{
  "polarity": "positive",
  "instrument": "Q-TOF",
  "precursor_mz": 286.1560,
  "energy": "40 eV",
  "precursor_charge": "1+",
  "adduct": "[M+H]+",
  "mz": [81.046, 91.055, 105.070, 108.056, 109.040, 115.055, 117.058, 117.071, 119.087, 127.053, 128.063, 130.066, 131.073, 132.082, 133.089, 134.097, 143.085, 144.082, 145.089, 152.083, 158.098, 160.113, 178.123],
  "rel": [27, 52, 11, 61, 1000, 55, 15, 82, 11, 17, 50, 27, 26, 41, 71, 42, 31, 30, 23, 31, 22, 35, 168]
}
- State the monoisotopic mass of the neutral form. 285.1477
- Assignment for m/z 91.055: C7H7+
- Which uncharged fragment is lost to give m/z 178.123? C5H4N2O
- Composition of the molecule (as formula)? C16H19N3O2
- Compute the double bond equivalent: 9
- Anyone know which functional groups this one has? amide; benzene ring; morpholine; imidazole
- Which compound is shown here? 2-methyl-4-(5-methyl-1H-imidazole-4-carbonyl)-2-phenylmorpholine
- Enter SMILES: c1ccc(C2(C)CN(C(=O)c3nc[nH]c3C)CCO2)cc1
